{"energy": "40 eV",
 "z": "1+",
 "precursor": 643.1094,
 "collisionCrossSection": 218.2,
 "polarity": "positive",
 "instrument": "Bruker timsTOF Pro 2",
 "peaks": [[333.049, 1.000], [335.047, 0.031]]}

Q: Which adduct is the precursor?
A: [2M+Na]+
Q: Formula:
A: C11H13F3N2O3S
